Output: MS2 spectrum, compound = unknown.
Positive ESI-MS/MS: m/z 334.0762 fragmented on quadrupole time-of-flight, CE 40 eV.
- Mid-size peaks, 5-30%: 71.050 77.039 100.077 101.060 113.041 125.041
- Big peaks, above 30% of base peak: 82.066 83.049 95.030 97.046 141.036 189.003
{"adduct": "[M+H]+", "formula": "C13H16FNO6S", "smiles": "COc1ccc(F)cc1S(=O)(=O)NC(C(=O)O)C1CCOC1"}
